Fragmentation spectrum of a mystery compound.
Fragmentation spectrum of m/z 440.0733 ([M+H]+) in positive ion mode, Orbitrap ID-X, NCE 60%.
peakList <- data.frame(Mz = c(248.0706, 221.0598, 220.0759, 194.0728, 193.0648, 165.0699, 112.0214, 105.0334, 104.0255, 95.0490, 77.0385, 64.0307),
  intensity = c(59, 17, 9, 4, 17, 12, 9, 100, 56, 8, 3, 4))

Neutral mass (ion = [M+H]+): 440.0733 - 1.0073 = 439.0660 Da.
Taking C21H17N3O4S2 from the 152 candidates at 5 ppm (-0.1 ppm error, RDBE 15).
Going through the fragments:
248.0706 C16H10NO2+, loss of C5H8N2O2S2
220.0759 C15H10NO+, loss of C6H8N2O3S2
112.0214 C5H6NS+, loss of C16H12N2O4S
105.0334 C7H5O+, loss of C14H13N3O3S2; benzoyl
104.0255 C7H4O+, loss of C14H14N3O3S2
Assigned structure c1(-c2ccccc2)cnc(-c2ccccc2C(=O)NCc2ccc(S(N)(=O)=O)s2)o1; molecular formula C21H17N3O4S2.
